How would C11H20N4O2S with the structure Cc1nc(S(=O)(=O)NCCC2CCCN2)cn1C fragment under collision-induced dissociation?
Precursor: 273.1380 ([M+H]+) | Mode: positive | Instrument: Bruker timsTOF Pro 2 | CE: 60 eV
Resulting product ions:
S (>30%): 70.066,77.039,79.055,81.070,95.061,97.077,159.023
M (5-30%): 68.050,74.006,80.037,84.082,96.081,98.097,101.018,115.032
W (<5%): 85.077
